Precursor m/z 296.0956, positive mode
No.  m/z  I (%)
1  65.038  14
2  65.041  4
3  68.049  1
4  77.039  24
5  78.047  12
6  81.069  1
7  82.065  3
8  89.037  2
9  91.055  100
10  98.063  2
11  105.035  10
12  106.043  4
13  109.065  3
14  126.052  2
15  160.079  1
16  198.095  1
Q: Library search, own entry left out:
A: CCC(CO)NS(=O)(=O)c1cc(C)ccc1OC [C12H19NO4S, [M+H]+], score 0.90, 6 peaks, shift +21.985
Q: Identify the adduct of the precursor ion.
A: [M+H-NH3]+
Q: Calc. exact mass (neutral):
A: 312.1144
Q: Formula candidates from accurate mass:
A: C14H20N2O4S (+1.6 ppm), C9H18ClF5N4 (+2.7 ppm), C18H12N6 (+8.1 ppm); 50 CHNOPSFCl formulas within 10 ppm
Q: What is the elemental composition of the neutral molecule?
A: C14H20N2O4S
Q: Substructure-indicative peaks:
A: 77.039 = phenyl
Q: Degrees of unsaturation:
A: 6
Q: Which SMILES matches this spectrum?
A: C1CN(S(=O)(=O)c2cc(C)ccc2OC)CCC1C(N)=O
Q: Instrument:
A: Bruker timsTOF Pro 2
Q: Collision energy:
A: 60 eV
Q: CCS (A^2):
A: 159.9
